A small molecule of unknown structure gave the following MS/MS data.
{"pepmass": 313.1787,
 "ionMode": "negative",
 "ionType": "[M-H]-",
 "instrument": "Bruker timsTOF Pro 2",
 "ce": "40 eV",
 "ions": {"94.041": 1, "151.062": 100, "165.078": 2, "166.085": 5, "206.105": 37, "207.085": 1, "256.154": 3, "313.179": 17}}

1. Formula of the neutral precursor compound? C16H22N6O
2. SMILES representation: c1(C(C)N2CCC(c3n[nH]c(C(=O)NC)n3)CC2)ccncc1
3. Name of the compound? N-methyl-3-{1-[1-(pyridin-4-yl)ethyl]piperidin-4-yl}-1H-1,2,4-triazole-5-carboxamide
